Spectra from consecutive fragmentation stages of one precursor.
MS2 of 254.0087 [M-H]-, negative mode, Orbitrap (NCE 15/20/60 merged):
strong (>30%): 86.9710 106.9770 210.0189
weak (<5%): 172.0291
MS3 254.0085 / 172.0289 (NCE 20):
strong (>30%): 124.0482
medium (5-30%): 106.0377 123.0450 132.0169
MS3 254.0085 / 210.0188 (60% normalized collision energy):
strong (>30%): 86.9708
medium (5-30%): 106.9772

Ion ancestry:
C11H6F2NO2S-, minus CO2 gives C10H6F2NS-
FORMULA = C11H7F2NO2S
SMILES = O=C(O)c1sc(-c2ccccc2)nc1C(F)F
